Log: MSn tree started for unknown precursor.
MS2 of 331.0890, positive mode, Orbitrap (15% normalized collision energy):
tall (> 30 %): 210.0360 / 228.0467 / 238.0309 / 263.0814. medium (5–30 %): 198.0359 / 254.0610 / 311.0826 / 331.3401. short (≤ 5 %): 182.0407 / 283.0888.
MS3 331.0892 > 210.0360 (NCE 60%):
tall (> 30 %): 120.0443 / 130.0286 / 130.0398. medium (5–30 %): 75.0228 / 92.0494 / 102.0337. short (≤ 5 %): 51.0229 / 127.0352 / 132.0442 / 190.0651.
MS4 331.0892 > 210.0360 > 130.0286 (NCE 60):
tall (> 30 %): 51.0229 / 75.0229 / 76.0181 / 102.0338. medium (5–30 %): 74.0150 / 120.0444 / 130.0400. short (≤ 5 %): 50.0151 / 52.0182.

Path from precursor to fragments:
C17H13F2N2O3+ -(C7H7NO)-> C10H6F2NO2+ -(C2H2F2O)-> C8H4NO+
{"adduct": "[M+H]+", "formula": "C17H12F2N2O3", "smiles": "O=C(CN1C(=O)c2ccccc2C(F)(F)C1=O)Nc1ccccc1"}
